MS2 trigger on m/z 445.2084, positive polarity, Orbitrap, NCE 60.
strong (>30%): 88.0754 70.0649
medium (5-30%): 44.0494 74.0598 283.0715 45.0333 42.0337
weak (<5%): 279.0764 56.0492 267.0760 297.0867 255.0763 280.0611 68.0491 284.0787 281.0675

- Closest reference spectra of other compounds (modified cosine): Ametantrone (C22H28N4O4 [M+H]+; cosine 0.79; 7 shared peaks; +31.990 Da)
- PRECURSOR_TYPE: [M+H]+
- Neutral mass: 444.2009
- Based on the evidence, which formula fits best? C22H28N4O6
- Fragment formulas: 283.0715 C15H11N2O4+, 88.0754 C4H10NO+, 74.0598 C3H8NO+, 70.0649 C4H8N+, 44.0494 C2H6N+
- Ring/double-bond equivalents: 11
- What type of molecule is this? Benzenoids > Anthracenes > Anthraquinones
- Top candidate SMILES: c1(O)ccc(O)c2c1C(=O)c1c(NCCNCCO)ccc(NCCNCCO)c1C2=O
- Chemical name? mitoxantrone
